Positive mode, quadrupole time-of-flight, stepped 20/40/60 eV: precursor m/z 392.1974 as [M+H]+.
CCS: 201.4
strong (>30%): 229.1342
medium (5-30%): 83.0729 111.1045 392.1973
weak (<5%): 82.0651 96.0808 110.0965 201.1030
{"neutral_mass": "391.1896", "fragments": "229.1342 C14H17N2O+, 111.1045 C7H13N+, 83.0729 C5H9N+", "formula": "C23H25N3O3", "rdbe": "13", "groups": "amide; tertiary amine; nitrile; benzene ring; piperidine", "smiles": "N#Cc1cccc(OCCN2CCCCC2C(=O)Nc2ccc3c(c2)CCO3)c1"}
